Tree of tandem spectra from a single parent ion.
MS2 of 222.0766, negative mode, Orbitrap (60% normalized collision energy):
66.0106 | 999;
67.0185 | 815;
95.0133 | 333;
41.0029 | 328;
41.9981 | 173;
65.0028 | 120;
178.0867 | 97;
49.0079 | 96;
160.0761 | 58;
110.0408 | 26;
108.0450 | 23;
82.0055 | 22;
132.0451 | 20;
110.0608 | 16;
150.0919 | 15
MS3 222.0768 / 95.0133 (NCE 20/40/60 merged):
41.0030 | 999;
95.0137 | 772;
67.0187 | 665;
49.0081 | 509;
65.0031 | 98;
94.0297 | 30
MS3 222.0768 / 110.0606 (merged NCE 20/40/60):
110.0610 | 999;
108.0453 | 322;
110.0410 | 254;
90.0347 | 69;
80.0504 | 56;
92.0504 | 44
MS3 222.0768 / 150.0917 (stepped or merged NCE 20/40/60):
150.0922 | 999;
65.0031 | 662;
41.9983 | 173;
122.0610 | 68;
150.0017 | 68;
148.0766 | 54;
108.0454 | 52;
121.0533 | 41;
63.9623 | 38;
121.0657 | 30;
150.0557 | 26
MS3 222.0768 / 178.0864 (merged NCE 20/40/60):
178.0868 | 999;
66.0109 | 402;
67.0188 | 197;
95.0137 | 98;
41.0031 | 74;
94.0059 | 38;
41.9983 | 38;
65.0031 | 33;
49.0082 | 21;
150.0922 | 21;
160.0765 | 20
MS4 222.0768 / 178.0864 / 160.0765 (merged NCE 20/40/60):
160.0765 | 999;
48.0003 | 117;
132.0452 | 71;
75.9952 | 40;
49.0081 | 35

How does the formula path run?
C11H12NO4-, minus C6H9NO2 gives C5H3O2-
C11H12NO4-, minus C5H4O3 gives C6H8NO-
C11H12NO4-, minus C2O3 gives C9H12NO-
C11H12NO4-, minus CO2 gives C10H12NO2-, minus H2O gives C10H10NO-
1. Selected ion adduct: [M-H]-
2. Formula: C11H13NO4
3. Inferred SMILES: O=C(O)C1CCCCN1C(=O)c1ccco1
4. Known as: 1-(furan-2-carbonyl)piperidine-2-carboxylic acid
